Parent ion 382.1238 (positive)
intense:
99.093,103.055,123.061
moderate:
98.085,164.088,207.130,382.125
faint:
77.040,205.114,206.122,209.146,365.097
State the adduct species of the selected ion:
[M+H]+
What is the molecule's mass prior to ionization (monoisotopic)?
381.1159
Which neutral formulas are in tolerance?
C17H20FN3O4S (+1.8 ppm), C18H21F2N3S2 (+5.3 ppm), C10H20F4N5O4P (-6.2 ppm), C12H24ClF3N3O3P (-8.0 ppm); 127 CHNOPSFCl formulas within 10 ppm
Composition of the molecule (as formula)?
C17H20FN3O4S
Major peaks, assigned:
365.097 C17H18FN2O4S+; 209.146 C12H18FN2+; 207.130 C12H16FN2+; 205.114 C12H14FN2+; 164.088 C10H11FN+; 123.061 C8H8F+; 99.093 C5H11N2+; 98.085 C5H10N2+
What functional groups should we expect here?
amide; tertiary amine; sulfonamide; benzene ring; piperazine; furan; aryl fluoride
Candidate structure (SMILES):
NC(=O)c1ccc(S(=O)(=O)N2CCN(CCc3ccccc3F)CC2)o1
What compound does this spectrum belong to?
5-({4-[2-(2-fluorophenyl)ethyl]piperazin-1-yl}sulfonyl)furan-2-carboxamide
Instrument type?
Bruker timsTOF Pro 2
Energy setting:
40 eV
CCS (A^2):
182.3
